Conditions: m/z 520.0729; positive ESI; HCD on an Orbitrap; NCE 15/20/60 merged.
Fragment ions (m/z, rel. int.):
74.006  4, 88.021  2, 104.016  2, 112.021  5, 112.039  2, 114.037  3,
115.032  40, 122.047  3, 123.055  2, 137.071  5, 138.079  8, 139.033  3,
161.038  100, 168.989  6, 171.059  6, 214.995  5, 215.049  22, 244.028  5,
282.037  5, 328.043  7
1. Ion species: [M+H]+
2. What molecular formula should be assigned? C16H21N7O7S3
3. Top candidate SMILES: COC1(NC(=O)CSCC(N)C(=O)O)C(=O)N2C(C(=O)O)=C(CSc3nnnn3C)CSC21
4. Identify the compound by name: Cefminox
